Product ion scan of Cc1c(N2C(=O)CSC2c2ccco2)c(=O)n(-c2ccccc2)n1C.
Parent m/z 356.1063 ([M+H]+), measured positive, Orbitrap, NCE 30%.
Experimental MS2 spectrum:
big peaks: m/z 282.124 [C16H16N3O2+] 230.093 [C12H12N3O2+]
mid-size peaks: m/z 338.096 [C18H16N3O2S+] 288.080 [C14H14N3O2S+] 251.081 [C15H11N2O2+] 244.108 [C13H14N3O2+] 214.098 [C12H12N3O+] 207.077 204.113 [C11H14N3O+] 202.098 [C11H12N3O+] 153.001 [C7H5O2S+] 83.060 [C4H7N2+] 56.049
small peaks: m/z 356.106 [C18H18N3O3S+] 216.113 [C12H14N3O+] 125.006 [C6H5OS+]
